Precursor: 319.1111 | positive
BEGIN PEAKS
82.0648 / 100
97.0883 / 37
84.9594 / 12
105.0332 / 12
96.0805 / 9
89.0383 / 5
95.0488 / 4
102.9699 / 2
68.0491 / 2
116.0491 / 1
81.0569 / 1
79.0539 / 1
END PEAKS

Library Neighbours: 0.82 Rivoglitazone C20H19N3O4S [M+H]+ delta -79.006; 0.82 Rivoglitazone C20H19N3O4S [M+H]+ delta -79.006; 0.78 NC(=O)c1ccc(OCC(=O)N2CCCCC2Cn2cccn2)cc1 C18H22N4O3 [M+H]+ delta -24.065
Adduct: [M+H]+
Formula: C16H18N2O3S
Precursor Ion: C16H19N2O3S+
Fragments: 97.0883 C6H11N+, 96.0805 C6H10N+, 82.0648 C5H8N+
Groups: sulfonamide, benzene ring, piperidine
Smiles: Cc1nc(S(=O)(=O)N2CCCC3CC32)c(-c2ccccc2)o1
Instrument: Orbitrap ID-X
Collision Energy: NCE 60%
